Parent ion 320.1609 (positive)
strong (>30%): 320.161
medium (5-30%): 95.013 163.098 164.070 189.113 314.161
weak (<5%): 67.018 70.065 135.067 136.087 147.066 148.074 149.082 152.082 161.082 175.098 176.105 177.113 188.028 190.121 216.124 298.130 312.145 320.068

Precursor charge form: [M+NH4]+. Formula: C17H14N6. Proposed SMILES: c1ccc2c(c1)ncn2C1CN(c2ncnc3cnccc23)C1. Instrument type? Orbitrap ID-X, MSn scans merged into one pseudo-MS2. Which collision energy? merged NCE 20/40/45/60.
